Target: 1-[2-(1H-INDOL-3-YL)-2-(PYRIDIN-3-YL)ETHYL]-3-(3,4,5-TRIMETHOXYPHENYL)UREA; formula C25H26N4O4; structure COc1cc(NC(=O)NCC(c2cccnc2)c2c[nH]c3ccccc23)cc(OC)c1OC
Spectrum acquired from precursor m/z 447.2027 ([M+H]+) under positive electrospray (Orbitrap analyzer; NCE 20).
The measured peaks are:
ProductMz I
447.2027 1.00
264.1133 0.98
221.1076 0.60
184.0969 0.30
330.1454 0.09
121.0760 0.07
209.1073 0.07
238.1346 0.04
